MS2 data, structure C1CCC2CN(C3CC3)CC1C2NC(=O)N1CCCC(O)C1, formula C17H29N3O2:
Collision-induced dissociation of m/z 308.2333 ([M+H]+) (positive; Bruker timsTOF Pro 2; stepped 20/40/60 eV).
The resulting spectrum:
84.081 -- 0.03 C5H10N+, 95.086 -- 0.02 C7H11+, 102.092 -- 0.03 C5H12NO+, 164.144 -- 0.04 C11H18N+, 165.103 -- 0.17 C9H13N2O+, 207.150 -- 0.70 C12H19N2O+, 308.234 -- 1.00 C17H30N3O2+
